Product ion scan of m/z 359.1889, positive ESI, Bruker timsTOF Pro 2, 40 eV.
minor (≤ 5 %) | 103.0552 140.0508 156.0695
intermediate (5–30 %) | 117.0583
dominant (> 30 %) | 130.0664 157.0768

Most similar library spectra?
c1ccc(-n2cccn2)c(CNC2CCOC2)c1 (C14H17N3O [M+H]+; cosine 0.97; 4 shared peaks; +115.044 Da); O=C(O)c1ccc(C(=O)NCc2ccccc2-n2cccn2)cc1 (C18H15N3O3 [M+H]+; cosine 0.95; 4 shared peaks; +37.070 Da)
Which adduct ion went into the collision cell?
[M+H]+
Empirical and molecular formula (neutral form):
C19H23FN4O2
Top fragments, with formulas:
157.0768 C7H10FN2O+; 156.0695 C7H9FN2O+; 130.0664 C6H9FNO+
What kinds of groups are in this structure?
amide; tertiary amine; benzene ring; morpholine; pyrrolidine; pyrazole
Output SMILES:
O=C(C1CC(F)CN1Cc1ccnn1-c1ccccc1)N1CCOCC1
